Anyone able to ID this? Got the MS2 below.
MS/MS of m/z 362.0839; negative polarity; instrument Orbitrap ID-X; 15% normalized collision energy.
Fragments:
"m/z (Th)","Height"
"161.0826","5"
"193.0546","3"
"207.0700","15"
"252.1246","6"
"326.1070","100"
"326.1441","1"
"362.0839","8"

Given [M+Cl]-, one obtains M = 362.0839 - 34.9694 = 327.1145 Da.
25 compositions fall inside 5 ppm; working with C16H17N5OS (-2.7 ppm; RDBE 11).
Consistent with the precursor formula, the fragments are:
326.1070 C16H16N5OS-, loss of hydrogen chloride (ClH)
161.0826 C8H9N4-, loss of C8H8ClNOS
Verdict: c1ccccc1NC(=O)CSc1ccc2nnc(C(C)C)n2n1 (formula C16H17N5OS).
